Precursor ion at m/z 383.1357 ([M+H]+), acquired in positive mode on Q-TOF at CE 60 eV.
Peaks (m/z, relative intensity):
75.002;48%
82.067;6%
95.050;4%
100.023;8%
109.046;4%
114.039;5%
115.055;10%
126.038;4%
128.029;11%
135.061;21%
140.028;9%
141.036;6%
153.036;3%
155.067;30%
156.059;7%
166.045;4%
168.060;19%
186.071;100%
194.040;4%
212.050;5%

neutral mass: 382.1275
formula: C17H20F2N4O2S
fragments: 156.059 C6H10N3S+; 155.067 C9H9F2+; 140.028 C5H6N3S+
groups: urea; benzene ring
name: 1-{[3-(1,1-difluoroethyl)phenyl]methyl}-3-[5-(oxan-4-yl)-1,3,4-thiadiazol-2-yl]urea
smiles: CC(F)(F)c1cccc(CNC(=O)Nc2nnc(C3CCOCC3)s2)c1
